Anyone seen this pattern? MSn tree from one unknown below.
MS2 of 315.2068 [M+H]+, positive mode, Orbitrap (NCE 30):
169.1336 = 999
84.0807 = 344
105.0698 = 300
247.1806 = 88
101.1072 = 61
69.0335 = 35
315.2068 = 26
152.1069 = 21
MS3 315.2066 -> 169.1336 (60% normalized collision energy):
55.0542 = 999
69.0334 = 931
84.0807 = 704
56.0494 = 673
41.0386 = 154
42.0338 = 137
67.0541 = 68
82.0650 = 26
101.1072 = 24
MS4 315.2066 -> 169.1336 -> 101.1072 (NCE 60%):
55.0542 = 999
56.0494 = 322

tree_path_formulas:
C19H27N2O2+ -(C10H10O)-> C9H17N2O+ -(C4H4O)-> C5H13N2+
{"formula": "C19H26N2O2", "smiles": "CC(CC(=O)N1CCC(NC(=O)C2CC2)CC1)c1ccccc1"}
